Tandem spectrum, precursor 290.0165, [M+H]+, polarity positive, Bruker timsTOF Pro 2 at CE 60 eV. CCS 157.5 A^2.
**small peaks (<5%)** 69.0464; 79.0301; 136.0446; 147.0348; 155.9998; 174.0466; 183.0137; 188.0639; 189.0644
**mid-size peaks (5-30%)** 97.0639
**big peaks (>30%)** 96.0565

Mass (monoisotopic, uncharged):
289.0088
Formula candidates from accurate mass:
C10H9ClFN3O2S (+1.5 ppm), C13H2F3N3O2 (-2.4 ppm), C10H3N5O6 (+3.1 ppm), C6H7F4N5S2 (+4.6 ppm), C15H6ClF2NO (-4.8 ppm); 51 CHNOPSFCl formulas within 10 ppm
Give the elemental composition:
C10H9ClFN3O2S
Fragment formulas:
69.0464 C3H5N2+
Functional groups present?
sulfonamide, benzene ring, pyrazole, aryl fluoride, aryl chloride
Structure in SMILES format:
n1(C)ccc(NS(=O)(=O)c2cccc(Cl)c2F)n1
